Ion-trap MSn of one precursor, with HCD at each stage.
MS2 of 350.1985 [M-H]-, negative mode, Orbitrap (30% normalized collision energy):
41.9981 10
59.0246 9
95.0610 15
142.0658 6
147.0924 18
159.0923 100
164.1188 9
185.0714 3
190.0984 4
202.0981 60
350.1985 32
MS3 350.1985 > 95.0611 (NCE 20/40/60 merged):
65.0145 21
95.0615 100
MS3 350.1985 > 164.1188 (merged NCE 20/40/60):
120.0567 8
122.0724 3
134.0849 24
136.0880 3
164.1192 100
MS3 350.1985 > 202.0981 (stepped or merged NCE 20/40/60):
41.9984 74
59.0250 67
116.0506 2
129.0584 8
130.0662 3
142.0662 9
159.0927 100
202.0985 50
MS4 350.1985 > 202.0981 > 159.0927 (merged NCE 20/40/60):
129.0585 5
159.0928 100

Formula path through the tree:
C20H24N5O- -(C15H17N3O)-> C5H7N2-
C20H24N5O- -(C11H10N2O)-> C9H14N3-
C20H24N5O- -(C9H12N2)-> C11H12N3O- -(CHNO)-> C10H11N2-
- Molecular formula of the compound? C20H25N5O
- SMILES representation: Cc1n[nH]c(C)c1C1CCCN1C(=O)NCCc1c[nH]c2ccccc12
- Proposed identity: 2-(3,5-dimethyl-1H-pyrazol-4-yl)-N-[2-(1H-indol-3-yl)ethyl]pyrrolidine-1-carboxamide
